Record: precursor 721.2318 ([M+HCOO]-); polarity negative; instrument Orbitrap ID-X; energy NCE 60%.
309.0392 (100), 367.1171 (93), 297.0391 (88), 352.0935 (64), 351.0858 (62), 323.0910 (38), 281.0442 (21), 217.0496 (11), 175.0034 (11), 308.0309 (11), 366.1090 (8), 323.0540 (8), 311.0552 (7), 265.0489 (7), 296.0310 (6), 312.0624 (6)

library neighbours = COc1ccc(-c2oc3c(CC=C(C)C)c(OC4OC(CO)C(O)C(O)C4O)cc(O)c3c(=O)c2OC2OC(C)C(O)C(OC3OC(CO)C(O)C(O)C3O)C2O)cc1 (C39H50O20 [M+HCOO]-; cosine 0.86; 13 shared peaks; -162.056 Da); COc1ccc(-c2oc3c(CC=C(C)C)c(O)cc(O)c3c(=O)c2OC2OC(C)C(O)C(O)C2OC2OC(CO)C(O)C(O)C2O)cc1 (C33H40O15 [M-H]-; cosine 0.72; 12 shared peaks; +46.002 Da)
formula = C33H40O15
np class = Shikimates and Phenylpropanoids; Flavonoids; Flavonols
smiles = COc1ccc(-c2oc3c(CC=C(C)C)c(OC4OC(CO)C(O)C(O)C4O)cc(O)c3c(=O)c2OC2OC(C)C(O)C(O)C2O)cc1
name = Icariin
reported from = Epimedium sempervirens, Epimedium grandiflorum, Epimedium wushanense, Epimedium brevicornu and 11 more
